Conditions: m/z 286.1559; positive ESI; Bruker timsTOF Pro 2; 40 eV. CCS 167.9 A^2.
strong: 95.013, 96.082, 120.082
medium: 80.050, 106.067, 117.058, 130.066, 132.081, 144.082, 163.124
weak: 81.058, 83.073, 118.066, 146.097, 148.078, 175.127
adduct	[M+H]+
formula	C16H19N3O2
smiles	CN1CCC(CNC(=O)c2ccoc2)C1c1cccnc1
